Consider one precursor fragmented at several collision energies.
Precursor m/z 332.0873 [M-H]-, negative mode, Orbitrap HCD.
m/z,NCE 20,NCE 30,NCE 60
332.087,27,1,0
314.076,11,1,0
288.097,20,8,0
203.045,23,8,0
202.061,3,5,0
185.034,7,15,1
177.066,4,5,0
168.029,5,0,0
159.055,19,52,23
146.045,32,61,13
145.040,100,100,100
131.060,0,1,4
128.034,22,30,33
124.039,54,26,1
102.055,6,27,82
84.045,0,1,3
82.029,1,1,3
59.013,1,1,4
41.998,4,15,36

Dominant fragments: 314.076 C15H12N3O5-; 288.097 C14H14N3O4-; 185.034 C10H5N2O2-; 159.055 C9H7N2O-; 146.045 C5H8NO4-; 145.040 C8H5N2O-; 128.034 C5H6NO3-; 124.039 C6H6NO2-
State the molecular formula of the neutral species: C15H15N3O6
What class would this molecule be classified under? Amino acids, peptides, and analogues
What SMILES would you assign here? O=C(O)CCC(NC(=O)Cn1cnc2ccccc2c1=O)C(=O)O
